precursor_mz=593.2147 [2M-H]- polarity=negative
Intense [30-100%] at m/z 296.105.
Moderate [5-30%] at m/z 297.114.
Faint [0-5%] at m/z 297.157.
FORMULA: C16H15N3O3
PRECURSOR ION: C32H29N6O6-
FRAGMENTS: 296.105 C16H14N3O3-
INSTRUMENT: Bruker timsTOF Pro 2
COLLISION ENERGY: 20 eV
CCS: 229.8
